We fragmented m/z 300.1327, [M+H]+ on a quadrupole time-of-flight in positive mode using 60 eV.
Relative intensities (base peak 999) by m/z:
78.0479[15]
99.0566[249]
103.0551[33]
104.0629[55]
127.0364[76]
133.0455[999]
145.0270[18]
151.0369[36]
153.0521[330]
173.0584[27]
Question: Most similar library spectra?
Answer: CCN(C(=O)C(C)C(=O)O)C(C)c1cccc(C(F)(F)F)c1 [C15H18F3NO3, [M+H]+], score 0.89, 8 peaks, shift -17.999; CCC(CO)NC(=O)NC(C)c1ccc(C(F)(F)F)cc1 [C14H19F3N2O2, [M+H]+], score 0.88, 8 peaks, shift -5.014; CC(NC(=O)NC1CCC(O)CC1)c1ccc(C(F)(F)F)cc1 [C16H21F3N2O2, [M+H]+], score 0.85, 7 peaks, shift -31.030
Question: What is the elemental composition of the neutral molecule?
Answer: C14H16F3N3O
Question: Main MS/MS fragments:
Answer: 99.0566 C4H7N2O+
Question: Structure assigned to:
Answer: [(5-ethyl-1,3,4-oxadiazol-2-yl)methyl][(1R)-1-[4-(trifluoromethyl)phenyl]ethyl]amine
Question: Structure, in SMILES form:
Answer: CCc1nnc(CNC(C)c2ccc(C(F)(F)F)cc2)o1
